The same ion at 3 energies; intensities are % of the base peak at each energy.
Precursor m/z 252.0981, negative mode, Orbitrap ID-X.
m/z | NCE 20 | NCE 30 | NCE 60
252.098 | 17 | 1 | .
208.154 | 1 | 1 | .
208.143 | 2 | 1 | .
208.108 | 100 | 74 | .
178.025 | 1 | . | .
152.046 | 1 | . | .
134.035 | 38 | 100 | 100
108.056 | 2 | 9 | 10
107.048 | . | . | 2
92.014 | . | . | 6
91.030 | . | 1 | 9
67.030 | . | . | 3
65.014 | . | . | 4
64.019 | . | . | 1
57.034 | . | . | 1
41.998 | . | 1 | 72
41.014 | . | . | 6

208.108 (C10H14N3O2-) rules the low-energy spectrum, and 134.035 (C6H4N3O-) rules the high-energy one.
What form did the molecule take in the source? [M-H]-
Which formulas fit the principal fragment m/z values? 208.108 C10H14N3O2-, 134.035 C6H4N3O-, 41.998 CNO-
Q: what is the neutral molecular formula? C11H15N3O4
Can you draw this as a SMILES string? Cc1nc(NC(=O)OC(C)(C)C)ncc1C(=O)O
